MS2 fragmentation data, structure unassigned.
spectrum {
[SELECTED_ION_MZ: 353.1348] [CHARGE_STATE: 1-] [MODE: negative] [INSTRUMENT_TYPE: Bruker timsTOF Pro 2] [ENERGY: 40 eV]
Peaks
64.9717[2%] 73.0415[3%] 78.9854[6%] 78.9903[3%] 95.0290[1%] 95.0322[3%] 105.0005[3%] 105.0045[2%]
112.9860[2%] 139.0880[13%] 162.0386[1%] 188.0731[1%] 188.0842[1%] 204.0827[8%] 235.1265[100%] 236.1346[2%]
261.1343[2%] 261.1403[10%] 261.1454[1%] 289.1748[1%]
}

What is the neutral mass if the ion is [M-H]-? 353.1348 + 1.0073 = 354.1421 Da.
Q: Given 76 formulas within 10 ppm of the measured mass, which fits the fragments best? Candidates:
C14H24F2N2O4S -1.2 ppm, 94%
C17H23FN2O3S +2.1 ppm, 100%
C11H24FN6O2PS +5.0 ppm, 99%
m/z 289.1748 fits C17H22FN2O- from C17H23FN2O3S but has no sub-formula in C11H24FN6O2PS.
Given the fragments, C17H23FN2O3S is the most plausible formula (+2.1 ppm; RDBE 7).
Annotated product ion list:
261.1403 C15H18FN2O-, loss of C2H4O2S
204.0827 C12H11FNO-, loss of C5H11NO2S
139.0880 C7H11N2O-, loss of C10H11FO2S
78.9854 CH3O2S-, loss of C16H19FN2O
Annotation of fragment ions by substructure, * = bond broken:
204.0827 *C(=O)NC1(c2ccc(F)cc2)CCCC1
Pretty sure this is 2-(1,1-dioxo-1lambda6-thiomorpholin-4-yl)-N-[1-(4-fluorophenyl)cyclopentyl]acetamide, C17H23FN2O3S, SMILES O=C(CN1CCS(=O)(=O)CC1)NC1(c2ccc(F)cc2)CCCC1.
